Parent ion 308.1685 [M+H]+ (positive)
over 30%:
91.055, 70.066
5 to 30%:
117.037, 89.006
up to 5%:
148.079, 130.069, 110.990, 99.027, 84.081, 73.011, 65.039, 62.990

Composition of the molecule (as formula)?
C17H25NO2S
Peak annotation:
117.037 C5H9OS+, 91.055 C7H7+, 89.006 C3H5OS+, 70.066 C4H8N+, 62.990 CH3OS+
Structural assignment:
C(C)C(CC(=O)N(C)C1CCS(=O)CC1)c1ccccc1
Instrument:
Bruker timsTOF Pro 2
Which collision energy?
60 eV
Collision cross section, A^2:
169.1
